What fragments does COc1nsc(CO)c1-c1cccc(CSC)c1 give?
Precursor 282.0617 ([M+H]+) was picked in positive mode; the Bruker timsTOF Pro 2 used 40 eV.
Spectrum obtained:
103.055 20
115.055 19
131.073 18
134.019 24
147.027 100
175.022 49
202.033 22
220.043 23
